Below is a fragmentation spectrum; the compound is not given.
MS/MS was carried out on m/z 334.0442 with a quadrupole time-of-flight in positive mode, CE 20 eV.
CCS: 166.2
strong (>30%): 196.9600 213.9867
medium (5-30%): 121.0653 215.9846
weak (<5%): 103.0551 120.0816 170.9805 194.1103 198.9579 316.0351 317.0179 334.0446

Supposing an [M+H]+ ion, M works out to 334.0442 - 1.0073 = 333.0369 Da.
Allowing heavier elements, C16H16BrNO2 fits at +1.4 ppm (RDBE 9).
Which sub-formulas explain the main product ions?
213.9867 C8H9BrNO+, loss of C8H8O
196.9600 C8H6BrO+, loss of C8H11NO
170.9805 C7H8Br+, loss of C9H9NO2
121.0653 C8H9O+, loss of C8H8BrNO
103.0551 C8H7+, loss of C8H10BrNO2
Substructure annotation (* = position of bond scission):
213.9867 *NC(=O)c1cccc(C)c1Br
196.9600 *C(=O)c1cccc(C)c1Br
170.9805 *c1cccc(C)c1Br
121.0653 *C(CO)c1ccccc1
The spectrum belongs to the C16H16BrNO2 compound Cc1cccc(C(=O)NC(CO)c2ccccc2)c1Br.
